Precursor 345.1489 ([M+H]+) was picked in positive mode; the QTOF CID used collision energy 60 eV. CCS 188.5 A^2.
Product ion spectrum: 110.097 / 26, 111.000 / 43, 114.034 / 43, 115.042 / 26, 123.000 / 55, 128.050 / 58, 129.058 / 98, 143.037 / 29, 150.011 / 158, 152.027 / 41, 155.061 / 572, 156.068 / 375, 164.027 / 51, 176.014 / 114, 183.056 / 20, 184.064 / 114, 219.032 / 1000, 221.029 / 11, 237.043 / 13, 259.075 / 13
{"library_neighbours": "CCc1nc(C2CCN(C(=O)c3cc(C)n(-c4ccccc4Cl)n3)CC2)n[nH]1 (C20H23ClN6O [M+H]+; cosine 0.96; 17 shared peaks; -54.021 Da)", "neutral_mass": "344.1404", "formula": "C18H21ClN4O", "precursor_ion": "C18H22ClN4O+", "smiles": "Cc1cc(C(=O)N2CCCC3CNCC32)nn1-c1cccc(Cl)c1", "name": "3-[(4aS,7aS)-octahydro-1H-pyrrolo[3,4-b]pyridine-1-carbonyl]-1-(3-chlorophenyl)-5-methyl-1H-pyrazole"}
